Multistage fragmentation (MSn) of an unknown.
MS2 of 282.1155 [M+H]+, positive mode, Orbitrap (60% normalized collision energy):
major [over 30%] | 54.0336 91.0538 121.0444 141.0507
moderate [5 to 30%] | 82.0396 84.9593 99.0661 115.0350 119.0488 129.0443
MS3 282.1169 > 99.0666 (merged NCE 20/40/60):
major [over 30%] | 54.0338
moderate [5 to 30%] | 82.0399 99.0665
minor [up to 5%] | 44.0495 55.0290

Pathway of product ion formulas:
C12H14F2N5O+ -(C9H7F2NO)-> C3H7N4+
Q: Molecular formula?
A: C12H13F2N5O
Q: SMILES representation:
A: CC(c1ccc(F)c(F)c1)n1cc(CNC(N)=O)nn1
